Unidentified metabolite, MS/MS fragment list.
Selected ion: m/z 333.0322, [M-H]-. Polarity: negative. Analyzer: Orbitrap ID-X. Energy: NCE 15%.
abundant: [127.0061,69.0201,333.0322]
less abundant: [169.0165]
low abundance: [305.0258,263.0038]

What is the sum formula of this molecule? C13H11ClN6OS. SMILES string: O=C(CC(c1ccsc1)n1cnnn1)Nc1ccc(Cl)cn1.
